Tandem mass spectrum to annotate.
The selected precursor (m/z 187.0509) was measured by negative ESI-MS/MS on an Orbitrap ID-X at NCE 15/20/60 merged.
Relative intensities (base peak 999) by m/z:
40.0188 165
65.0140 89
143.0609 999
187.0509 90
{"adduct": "[M-H]-", "neutral_mass": "188.0586", "precursor_ion": "C10H7N2O2-", "neutral_losses": "CO2 (carbon dioxide) to 143.0609", "formula": "C10H8N2O2", "rdbe": "8", "groups": "carboxylic acid; benzene ring; pyrazole", "smiles": "O=C(O)c1cc(-c2ccccc2)n[nH]1", "name": "3-phenyl-1H-pyrazole-5-carboxylic acid"}
